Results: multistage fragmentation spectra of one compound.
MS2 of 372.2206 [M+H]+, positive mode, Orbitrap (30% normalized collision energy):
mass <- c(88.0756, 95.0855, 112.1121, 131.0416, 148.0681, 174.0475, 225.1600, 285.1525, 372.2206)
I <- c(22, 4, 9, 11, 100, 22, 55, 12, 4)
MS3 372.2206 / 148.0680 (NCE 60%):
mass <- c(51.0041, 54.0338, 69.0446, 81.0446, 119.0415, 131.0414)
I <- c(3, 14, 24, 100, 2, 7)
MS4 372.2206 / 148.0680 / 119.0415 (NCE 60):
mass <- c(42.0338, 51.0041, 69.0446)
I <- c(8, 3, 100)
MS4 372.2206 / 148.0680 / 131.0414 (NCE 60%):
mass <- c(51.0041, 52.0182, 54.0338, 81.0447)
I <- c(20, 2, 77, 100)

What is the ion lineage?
C17H28F2N5O2+, minus C12H20N2O2 gives C5H8F2N3+, minus CH3N gives C4H5F2N2+
C17H28F2N5O2+, minus C12H20N2O2 gives C5H8F2N3+, minus H3N gives C5H5F2N2+
Formula: C17H27F2N5O2
Smiles: O=C(NCc1nccn1C(F)F)NCC1(N2CCOCC2)CCCCC1
